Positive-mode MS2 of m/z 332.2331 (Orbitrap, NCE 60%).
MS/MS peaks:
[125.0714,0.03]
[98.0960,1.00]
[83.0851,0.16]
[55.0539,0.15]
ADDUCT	[M+H]+
CANDIDATE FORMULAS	C19H29N3O2 (-0.5 ppm), C9H27F2N9O2 (+0.7 ppm), C14H30ClN7 (+2.1 ppm), C12H29N9S (-2.5 ppm), C14H29F4N3O (+3.5 ppm); 7 CHNOPSFCl formulas within 5 ppm
FORMULA	C19H29N3O2
FRAGMENTS	125.0714 C6H9N2O+; 98.0960 C6H12N+; 83.0851 C6H11+; 55.0539 C4H7+
GROUPS	amide, piperidine, pyrimidine
SMILES	n1(CC2CCN(C(=O)CC3CCCC3)CC2)cnc(C)c(C)c1=O
